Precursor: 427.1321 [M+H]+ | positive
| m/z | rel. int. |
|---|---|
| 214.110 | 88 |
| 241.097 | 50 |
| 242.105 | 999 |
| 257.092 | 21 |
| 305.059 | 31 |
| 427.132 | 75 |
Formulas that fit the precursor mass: C22H22N2O5S (-0.3 ppm), C22H19F5O3 (-1.4 ppm), C12H28FN2O9PS (+2.6 ppm); 125 CHNOPSFCl formulas within 5 ppm. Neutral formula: C22H22N2O5S. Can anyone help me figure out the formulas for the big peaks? 305.059 C14H13N2O4S+; 241.097 C14H13N2O2+. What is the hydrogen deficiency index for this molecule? 13. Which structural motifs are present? amide, methoxy, aniline nitrogen, sulfonamide, benzene ring, furan. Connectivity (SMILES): COc1ccc(C)cc1S(=O)(=O)Nc1ccc2c(c1)N(C(=O)c1ccco1)CCC2. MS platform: Orbitrap ID-X. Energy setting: 20% (normalized).
